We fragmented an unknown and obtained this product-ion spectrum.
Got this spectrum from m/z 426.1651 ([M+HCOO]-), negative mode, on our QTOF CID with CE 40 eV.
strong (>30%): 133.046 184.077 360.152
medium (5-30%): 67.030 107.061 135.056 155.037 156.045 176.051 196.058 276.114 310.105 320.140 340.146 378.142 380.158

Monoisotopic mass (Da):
381.1664
Write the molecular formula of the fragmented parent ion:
C20H23F3N3O4-
Fragment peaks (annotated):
380.158 C19H21F3N3O2-, 360.152 C19H20F2N3O2-, 320.140 C19H18N3O2-, 196.058 C10H8F2NO-, 184.077 C12H10NO-, 135.056 C7H7N2O-, 133.046 C9H6F-, 67.030 C3H3N2-
What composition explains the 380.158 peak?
C19H21F3N3O2-
List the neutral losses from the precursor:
CH2O2 (formic acid from the adduct) to 380.158
Formula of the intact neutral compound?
C19H22F3N3O2
Sum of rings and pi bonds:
9
Which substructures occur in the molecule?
amide, alcohol, benzene ring, imidazole, trifluoromethyl
Write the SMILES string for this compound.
O=C(CCc1ccccc1C(F)(F)F)NC1CC(Cn2ccnc2)CC1O
